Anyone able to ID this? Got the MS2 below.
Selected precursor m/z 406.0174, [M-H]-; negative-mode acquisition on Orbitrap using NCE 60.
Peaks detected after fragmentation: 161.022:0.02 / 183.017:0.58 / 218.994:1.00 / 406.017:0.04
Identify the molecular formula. C16H8ClF6N3O. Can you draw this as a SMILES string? c1(NC(=O)c2cc(Cl)cc3[nH]c(C(F)(F)F)nc23)ccc(C(F)(F)F)cc1.
